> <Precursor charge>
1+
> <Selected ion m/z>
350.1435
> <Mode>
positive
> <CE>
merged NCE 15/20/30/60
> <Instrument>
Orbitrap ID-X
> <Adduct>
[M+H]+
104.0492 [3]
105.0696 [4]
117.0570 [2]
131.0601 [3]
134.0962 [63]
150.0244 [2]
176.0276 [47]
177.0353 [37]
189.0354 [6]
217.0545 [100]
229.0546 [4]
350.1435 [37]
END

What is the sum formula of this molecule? C19H19N5S
SMILES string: Cc1ccc(NCc2nnc(SCC#N)n2-c2ccccc2)c(C)c1
